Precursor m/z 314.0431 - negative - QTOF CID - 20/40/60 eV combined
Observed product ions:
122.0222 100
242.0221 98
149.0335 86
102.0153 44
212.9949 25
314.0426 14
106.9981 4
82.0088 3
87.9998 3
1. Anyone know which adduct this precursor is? [M-H]-
2. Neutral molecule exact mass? 315.0501
3. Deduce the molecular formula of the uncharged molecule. C9H12F3N3O4S
4. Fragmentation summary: 242.0221 C6H7F3N3O2S-, 212.9949 C5H4F3N2O2S-, 149.0335 C5H4F3N2-
5. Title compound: 2-[N-methyl-1-methyl-4-(trifluoromethyl)-1H-pyrazole-5-sulfonamido]propanoic acid
6. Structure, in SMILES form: CC(C(=O)O)N(C)S(=O)(=O)c1c(C(F)(F)F)cnn1C
